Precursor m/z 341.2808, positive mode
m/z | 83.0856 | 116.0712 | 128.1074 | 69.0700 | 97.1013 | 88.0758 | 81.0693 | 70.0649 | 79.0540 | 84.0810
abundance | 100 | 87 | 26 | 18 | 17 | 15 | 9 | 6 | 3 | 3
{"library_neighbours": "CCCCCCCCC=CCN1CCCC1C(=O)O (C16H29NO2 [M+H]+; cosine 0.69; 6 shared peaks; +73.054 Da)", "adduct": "[M+H]+", "formula": "C19H36N2O3", "fragments": "128.1074 C7H14NO+; 116.0712 C5H10NO2+; 97.1013 C7H13+; 88.0758 C4H10NO+; 83.0856 C6H11+; 81.0693 C6H9+; 70.0649 C4H8N+; 69.0700 C5H9+", "smiles": "N(CC(C)N1CCOCC1)C(=O)COC1CC(C)CCC1C(C)C", "instrument": "Bruker timsTOF Pro 2", "collision_energy": "60 eV", "ccs": "194.2"}
